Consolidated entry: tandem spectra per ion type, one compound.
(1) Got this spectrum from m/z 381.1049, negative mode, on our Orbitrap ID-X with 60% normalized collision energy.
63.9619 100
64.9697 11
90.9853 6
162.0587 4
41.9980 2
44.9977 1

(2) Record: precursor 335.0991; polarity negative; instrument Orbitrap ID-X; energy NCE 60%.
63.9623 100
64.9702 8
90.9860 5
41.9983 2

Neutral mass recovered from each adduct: 336.1067 from 381.1049 as [M+HCOO]-, 336.1064 from 335.0991 as [M-H]-.
formula	C12H18F2N4O3S
fragments	from the [M-H]- precursor, 90.9860 C2H3O2S-; 64.9702 HO2S-; 63.9623 O2S-
name	N-[1-(2,2-difluoroethyl)-1H-pyrazol-4-yl]-7-methyl-1,1-dioxo-1lambda6,4-thiazepane-4-carboxamide
smiles	CC1CCN(C(=O)Nc2cnn(CC(F)F)c2)CCS1(=O)=O
